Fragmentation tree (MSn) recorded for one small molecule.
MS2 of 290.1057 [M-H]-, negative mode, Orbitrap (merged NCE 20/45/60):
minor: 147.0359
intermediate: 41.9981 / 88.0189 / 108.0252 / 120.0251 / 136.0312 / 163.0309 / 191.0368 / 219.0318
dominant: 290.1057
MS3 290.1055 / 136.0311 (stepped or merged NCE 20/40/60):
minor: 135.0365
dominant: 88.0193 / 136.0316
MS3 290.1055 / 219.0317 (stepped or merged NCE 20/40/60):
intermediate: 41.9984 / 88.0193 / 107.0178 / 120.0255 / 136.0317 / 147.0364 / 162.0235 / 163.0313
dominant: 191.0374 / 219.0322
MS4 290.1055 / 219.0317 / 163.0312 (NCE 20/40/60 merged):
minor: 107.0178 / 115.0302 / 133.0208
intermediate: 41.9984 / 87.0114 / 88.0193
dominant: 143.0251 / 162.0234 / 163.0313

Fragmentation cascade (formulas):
C13H13FN5O2-, minus C7H10N2O2 gives C6H3FN3-
Formula	C13H14FN5O2
Smiles	O=C(NCC(=O)N1CCCC1)c1cc(F)cc2n[nH]nc12
